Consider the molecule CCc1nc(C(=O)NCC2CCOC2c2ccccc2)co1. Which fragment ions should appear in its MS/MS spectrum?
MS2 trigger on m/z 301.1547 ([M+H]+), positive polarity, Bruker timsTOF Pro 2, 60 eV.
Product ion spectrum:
"MZ","relative abundance","label"
"68.050","0.046","C4H6N+"
"91.055","0.111","C7H7+"
"96.045","0.918","C5H6NO+"
"102.046","0.022","C8H6+"
"115.055","0.137","C9H7+"
"124.040","1.000","C6H6NO2+"
"127.055","0.120","C10H7+"
"128.063","0.586","C10H8+"
"141.070","0.038","C11H9+"
Ion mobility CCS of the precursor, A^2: 172.6
